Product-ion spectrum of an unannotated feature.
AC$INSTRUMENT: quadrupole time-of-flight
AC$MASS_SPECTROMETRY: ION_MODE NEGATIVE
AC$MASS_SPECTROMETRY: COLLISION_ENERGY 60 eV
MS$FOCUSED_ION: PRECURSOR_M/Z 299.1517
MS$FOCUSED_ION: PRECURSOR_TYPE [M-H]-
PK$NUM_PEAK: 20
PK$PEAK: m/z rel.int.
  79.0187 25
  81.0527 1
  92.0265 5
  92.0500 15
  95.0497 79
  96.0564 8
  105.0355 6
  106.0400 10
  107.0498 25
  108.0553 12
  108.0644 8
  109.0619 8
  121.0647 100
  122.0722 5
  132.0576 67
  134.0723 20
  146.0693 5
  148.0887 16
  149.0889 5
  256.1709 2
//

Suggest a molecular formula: C16H20N4O2. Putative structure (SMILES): Cc1nc(C2CCCCN2C(=O)c2ccoc2C2CC2)n[nH]1.
